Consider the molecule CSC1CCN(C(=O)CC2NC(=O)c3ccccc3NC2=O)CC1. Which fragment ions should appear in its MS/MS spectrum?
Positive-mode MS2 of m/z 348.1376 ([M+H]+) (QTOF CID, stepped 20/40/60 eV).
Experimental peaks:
# m/z	intensité %	attribution
84.081	30	C5H10N+
92.049	23	C6H6N+
120.045	58	C7H6NO+
132.085	54	C6H14NS+
147.056	100	C8H7N2O+
148.040	95	C8H6NO2+
174.095	66	C8H16NOS+
175.051	85	C9H7N2O2+
189.066	16	C10H9N2O2+
212.074	16	C10H14NO2S+
217.062	55	C11H9N2O3+
348.138	43	C17H22N3O3S+
CCS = 178.5
